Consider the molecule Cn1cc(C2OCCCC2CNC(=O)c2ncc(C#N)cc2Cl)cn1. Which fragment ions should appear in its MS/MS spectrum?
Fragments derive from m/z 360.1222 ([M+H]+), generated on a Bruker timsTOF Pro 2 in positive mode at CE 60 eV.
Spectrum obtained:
Strong (30-100%): 136.991 [C6H2ClN2+] / 95.063 [C5H7N2+] / 135.093 [C8H11N2+] / 108.081 [C7H10N+] / 94.066 [C6H8N+] / 120.071 | Medium (5-30%): 119.061 / 97.066 [C6H9O+]
